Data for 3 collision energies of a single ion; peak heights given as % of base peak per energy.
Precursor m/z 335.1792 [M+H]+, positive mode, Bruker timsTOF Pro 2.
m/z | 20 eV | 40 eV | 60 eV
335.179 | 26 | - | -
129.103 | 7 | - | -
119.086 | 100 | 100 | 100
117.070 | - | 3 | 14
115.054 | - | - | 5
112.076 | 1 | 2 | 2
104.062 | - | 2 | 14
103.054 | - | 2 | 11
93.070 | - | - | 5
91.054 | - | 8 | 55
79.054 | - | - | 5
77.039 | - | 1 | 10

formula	C18H26N2O2S
name	1-(2-{[(2,5-dimethylphenyl)methyl]sulfanyl}propanoyl)piperidine-4-carboxamide
smiles	Cc1ccc(C)c(CSC(C)C(=O)N2CCC(C(N)=O)CC2)c1
